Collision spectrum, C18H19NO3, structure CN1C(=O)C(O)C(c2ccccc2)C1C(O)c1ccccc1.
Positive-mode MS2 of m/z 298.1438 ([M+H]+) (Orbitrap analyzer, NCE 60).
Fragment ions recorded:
strong (>30%): 79.0538 91.0538
medium (5-30%): 115.0538 117.0695 103.0538 105.0331 107.0487 132.0804 131.0487 203.0853 191.0852 174.0911
